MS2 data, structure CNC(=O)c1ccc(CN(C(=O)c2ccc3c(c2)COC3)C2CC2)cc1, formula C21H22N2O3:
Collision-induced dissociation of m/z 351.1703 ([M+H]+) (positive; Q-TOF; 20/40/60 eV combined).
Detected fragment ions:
minor (≤ 5 %)	90.047 [C7H6+] / 118.041 [C8H6O+] / 320.129 [C20H18NO3+]
intermediate (5–30 %)	148.076 [C9H10NO+] / 174.092 [C11H12NO+] / 351.171 [C21H23N2O3+]
dominant (> 30 %)	91.055 [C7H7+] / 119.050 [C8H7O+] / 120.081 [C8H10N+] / 147.045 [C9H7O2+]
CCS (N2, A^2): 187.8
